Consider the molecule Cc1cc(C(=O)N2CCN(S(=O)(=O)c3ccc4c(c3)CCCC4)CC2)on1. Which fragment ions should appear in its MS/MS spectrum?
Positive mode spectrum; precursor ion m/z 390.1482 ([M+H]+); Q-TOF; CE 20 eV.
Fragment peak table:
m/z  int
390.1498  999
195.0482  667
194.0932  469
131.0861  307
159.0921  54
197.0453  43
CCS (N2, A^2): 195.3
